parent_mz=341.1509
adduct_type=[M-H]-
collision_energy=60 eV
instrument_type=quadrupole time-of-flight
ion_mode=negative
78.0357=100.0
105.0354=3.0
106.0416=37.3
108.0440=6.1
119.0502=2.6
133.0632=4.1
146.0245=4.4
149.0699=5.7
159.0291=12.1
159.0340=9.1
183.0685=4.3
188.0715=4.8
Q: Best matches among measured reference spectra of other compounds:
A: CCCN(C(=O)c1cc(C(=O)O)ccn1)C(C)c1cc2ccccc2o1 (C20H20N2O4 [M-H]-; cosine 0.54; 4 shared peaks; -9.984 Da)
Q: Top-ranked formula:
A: C19H22N2O4
Q: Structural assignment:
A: CCN(C(=O)c1cccc(C(=O)O)n1)C(C)Cc1ccc(OC)cc1
Q: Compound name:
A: 6-{ethyl[1-(4-methoxyphenyl)propan-2-yl]carbamoyl}pyridine-2-carboxylic acid
